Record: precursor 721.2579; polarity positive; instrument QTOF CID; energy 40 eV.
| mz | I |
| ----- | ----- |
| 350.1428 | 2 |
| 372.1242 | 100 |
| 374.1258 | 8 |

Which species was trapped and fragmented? [2M+Na]+. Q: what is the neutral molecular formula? C18H23NO4S.
